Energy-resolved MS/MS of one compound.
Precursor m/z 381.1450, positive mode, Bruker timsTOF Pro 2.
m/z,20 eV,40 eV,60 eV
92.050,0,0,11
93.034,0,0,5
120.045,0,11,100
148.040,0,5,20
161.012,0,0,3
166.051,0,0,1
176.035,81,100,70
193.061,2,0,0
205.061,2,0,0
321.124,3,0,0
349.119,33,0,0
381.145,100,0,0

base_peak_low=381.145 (C21H21N2O5+); base_peak_high=120.045 (C7H6NO+)
adduct	[M+H]+
fragments	349.119 C20H17N2O4+, 176.035 C9H6NO3+, 148.040 C8H6NO2+, 120.045 C7H6NO+, 92.050 C6H6N+
formula	C21H20N2O5
smiles	COC(=O)C1CN(C(=O)c2cccc3c2oc(=O)n3C)CC1c1ccccc1
